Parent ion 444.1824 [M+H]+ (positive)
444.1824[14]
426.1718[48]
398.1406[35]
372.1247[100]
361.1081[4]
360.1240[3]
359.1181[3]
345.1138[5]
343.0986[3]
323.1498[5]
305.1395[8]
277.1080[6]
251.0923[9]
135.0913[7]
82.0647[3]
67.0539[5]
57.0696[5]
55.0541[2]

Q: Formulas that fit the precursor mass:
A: C25H22FN5O2 (-1.4 ppm), C22H23F2N5O3 (-4.0 ppm), C21H31Cl2F4N (-4.2 ppm), C16H29F3N5O2PS (+4.4 ppm); 83 CHNOPSFCl formulas within 5 ppm
Q: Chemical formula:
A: C25H22FN5O2
Q: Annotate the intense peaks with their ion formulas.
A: 426.1718 C25H21FN5O+; 398.1406 C23H17FN5O+; 361.1081 C23H13N4O+; 305.1395 C18H17N4O+; 277.1080 C16H13N4O+; 251.0923 C14H11N4O+; 67.0539 C5H7+; 57.0696 C4H9+
Q: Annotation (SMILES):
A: O=C1Cc2cc(-c3c(-c4ccc(F)cc4)nn4c(N5CCC(O)CC5)nccc34)ccc2N1
Q: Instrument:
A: Orbitrap ID-X
Q: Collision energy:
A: NCE 45%
